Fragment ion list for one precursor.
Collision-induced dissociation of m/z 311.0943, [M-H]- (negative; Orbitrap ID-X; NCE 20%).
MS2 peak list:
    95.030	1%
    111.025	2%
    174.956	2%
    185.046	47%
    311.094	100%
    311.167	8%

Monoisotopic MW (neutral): 312.1023
Which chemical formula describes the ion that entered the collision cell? C16H12FN4O2-
Fragment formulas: 185.046 C9H5N4O-
Note: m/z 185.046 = C9H5N4O-
Neutral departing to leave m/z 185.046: C7H7FO
Which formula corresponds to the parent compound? C16H13FN4O2
Calc. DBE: 12
Which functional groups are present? amide; methoxy; benzene ring; aryl fluoride
In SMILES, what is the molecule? COc1ccc(F)cc1C(=O)Nc1cccc(-c2ncn[nH]2)c1
